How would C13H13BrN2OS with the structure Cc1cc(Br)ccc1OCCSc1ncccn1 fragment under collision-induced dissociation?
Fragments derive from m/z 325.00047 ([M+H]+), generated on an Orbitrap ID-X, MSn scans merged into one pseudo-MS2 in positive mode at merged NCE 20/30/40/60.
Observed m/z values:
tall (>30%): 139.03224 | medium (5-30%): 71.99014, 80.04939, 97.03954, 98.00586 | short (<5%): 53.01336, 58.99491, 79.02895, 81.04465, 81.05725, 113.01681, 325.00021
